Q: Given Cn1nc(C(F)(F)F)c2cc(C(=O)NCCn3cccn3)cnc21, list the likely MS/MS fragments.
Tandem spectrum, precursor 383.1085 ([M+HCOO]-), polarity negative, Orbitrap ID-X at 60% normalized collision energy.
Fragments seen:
41.998 2 CNO-
44.998 15
64.006 4
67.030 100 C3H3N2-
79.030 29 C4H3N2-
174.028 15
200.044 29 C8H5F3N3-
218.054 18
